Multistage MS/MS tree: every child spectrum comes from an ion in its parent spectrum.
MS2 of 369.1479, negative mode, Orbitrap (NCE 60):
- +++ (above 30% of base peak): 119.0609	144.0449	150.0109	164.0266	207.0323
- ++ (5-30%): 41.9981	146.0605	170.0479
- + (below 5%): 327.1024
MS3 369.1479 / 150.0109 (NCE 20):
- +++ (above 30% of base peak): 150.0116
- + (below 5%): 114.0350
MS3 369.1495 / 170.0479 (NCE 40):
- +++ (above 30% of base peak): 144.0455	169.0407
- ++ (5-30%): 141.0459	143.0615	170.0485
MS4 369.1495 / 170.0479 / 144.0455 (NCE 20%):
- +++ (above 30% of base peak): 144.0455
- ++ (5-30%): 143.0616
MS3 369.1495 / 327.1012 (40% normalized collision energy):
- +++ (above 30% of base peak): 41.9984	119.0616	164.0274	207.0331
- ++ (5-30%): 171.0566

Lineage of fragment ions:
C20H22ClN4O-, minus C12H17N3O gives C8H5ClN-
C20H22ClN4O-, minus C3H6 gives C17H16ClN4O-
adduct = [M-H]-
formula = C20H23ClN4O
smiles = CC(C)n1cc2c(n1)C(NC(=O)Cc1c[nH]c3cccc(Cl)c13)CCC2
